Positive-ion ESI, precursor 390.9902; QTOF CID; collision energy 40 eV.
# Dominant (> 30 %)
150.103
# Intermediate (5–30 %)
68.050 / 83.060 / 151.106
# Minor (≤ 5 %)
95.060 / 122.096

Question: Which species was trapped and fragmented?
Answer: [M+H]+
Question: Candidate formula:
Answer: C12H15BrN4O2S2
Question: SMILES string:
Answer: c1(CC)nc2n(n1)CCCC2NS(=O)(=O)c1ccc(Br)s1
